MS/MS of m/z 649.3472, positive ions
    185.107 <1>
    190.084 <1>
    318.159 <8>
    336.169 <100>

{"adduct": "[2M+Na]+", "formula": "C18H23N3O2", "fragments": "336.169 C18H23N3NaO2+", "name": "N-(2-methyl-1H-indol-5-yl)-1-propanoylpiperidine-2-carboxamide", "smiles": "c1(NC(=O)C2CCCCN2C(=O)CC)ccc2[nH]c(C)cc2c1", "instrument": "Bruker timsTOF Pro 2", "collision_energy": "20/40/60 eV combined", "ccs": "249.0"}
